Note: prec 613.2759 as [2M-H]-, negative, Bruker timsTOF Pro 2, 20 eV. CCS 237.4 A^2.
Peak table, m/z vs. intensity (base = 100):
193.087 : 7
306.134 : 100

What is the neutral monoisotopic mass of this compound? 307.1420
Which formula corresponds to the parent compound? C16H21NO5
Top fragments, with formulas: 306.134 C16H20NO5-
Structure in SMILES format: COc1ccc(CCCC(=O)N2CCOCC2C(=O)O)cc1
